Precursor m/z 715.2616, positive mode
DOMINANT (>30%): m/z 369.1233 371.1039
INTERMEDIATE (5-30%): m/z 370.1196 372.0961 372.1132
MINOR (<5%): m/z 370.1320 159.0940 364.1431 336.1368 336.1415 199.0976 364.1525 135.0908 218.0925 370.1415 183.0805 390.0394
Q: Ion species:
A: [2M+Na]+
Q: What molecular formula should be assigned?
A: C18H22N2O3S
Q: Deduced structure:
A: CC(c1ccccn1)N(C)S(=O)(=O)c1cccc2c1OC(C)(C)C2
Q: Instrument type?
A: Bruker timsTOF Pro 2
Q: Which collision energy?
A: 40 eV
Q: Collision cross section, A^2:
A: 257.4
